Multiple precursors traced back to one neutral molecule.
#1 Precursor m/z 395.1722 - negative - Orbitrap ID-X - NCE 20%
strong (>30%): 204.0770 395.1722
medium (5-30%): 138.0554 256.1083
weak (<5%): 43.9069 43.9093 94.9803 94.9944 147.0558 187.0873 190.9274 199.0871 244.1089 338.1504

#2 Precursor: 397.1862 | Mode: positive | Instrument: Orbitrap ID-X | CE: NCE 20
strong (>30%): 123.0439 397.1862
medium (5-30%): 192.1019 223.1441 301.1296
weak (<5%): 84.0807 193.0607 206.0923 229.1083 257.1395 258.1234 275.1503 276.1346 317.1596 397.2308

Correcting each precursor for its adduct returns 396.1795 from 395.1722 as [M-H]-; 396.1789 from 397.1862 as [M+H]+.
{"formula": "C21H24N4O4", "fragments": "from the [M-H]- precursor, 256.1083 C14H14N3O2-, 204.0770 C10H10N3O2-, 147.0558 C8H7N2O-, 138.0554 C7H8NO2-", "smiles": "Cc1ccc(-c2cc(C(=O)N(C)C3CCN(C(=O)c4cc(C)oc4C)C3)[nH]n2)o1"}
